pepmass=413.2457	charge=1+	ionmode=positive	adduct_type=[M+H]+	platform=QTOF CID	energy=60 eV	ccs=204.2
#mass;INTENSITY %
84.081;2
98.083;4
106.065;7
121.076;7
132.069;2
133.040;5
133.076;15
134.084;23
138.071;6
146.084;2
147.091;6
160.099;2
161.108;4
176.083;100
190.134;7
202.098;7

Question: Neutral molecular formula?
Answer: C22H29FN6O
Question: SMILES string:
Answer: CN1CCN(c2ccc(CNC(=O)N3CCN(c4ccccc4F)CC3)cn2)CC1
